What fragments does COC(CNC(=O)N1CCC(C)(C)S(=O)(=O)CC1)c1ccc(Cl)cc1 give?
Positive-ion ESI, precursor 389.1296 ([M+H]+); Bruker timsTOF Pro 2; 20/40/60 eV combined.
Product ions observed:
INTENSE (over 30%): 178.090 [C7H16NO2S+] / 357.104 [C16H22ClN2O3S+]
MODERATE (5 to 30%): 104.017 [C3H6NOS+] / 122.028 [C3H8NO2S+] / 204.070 [C8H14NO3S+]
FAINT (up to 5%): 98.097 [C6H12N+] / 124.076 [C7H10NO+] / 136.007 [C3H6NO3S+] / 142.087 [C7H12NO2+] / 186.059 [C8H12NO2S+] / 389.131 [C17H26ClN2O4S+]
CCS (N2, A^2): 189.1
